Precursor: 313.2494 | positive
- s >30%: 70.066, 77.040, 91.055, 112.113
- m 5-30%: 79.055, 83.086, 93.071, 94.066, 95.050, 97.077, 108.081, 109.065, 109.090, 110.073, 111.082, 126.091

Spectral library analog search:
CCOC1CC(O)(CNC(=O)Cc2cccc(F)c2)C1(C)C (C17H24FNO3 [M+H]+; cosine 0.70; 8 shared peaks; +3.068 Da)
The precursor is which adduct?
[M+H]+
Deduce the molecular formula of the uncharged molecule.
C17H32N2O3
Precursor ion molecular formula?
C17H33N2O3+
Identify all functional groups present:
lactam; alcohol; secondary amine
Proposed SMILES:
CCOC1CC(CO)(NC2CCCN(C(C)C)C2=O)C1(C)C
Instrument:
Bruker timsTOF Pro 2
Energy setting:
60 eV
CCS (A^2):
177.3
